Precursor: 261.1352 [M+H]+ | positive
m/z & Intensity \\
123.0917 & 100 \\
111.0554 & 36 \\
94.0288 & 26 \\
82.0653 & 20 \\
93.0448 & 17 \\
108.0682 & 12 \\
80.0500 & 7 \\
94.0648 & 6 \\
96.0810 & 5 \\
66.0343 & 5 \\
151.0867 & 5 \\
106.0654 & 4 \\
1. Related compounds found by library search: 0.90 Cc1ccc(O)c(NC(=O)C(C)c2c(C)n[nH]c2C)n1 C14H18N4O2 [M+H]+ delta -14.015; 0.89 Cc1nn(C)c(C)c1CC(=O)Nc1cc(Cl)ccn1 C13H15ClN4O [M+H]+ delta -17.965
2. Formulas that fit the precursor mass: C13H16N4O2 (+2.3 ppm), C13H24OS2 (+4.1 ppm), C7H18F2N4O4 (-6.5 ppm); 11 CHNOPSFCl formulas within 10 ppm
3. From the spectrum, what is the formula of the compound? C13H16N4O2
4. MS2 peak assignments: 123.0917 C7H11N2+; 111.0554 C5H7N2O+; 108.0682 C6H8N2+; 94.0288 C5H4NO+; 93.0448 C5H5N2+
5. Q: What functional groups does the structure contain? amide, pyridine, pyrazole
6. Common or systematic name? N-(3-hydroxypyridin-2-yl)-2-(1,3,5-trimethyl-1H-pyrazol-4-yl)acetamide
7. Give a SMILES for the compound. Cc1nn(C)c(C)c1CC(=O)Nc1ncccc1O
8. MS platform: Bruker timsTOF Pro 2
9. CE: 60 eV
10. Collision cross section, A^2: 160.3
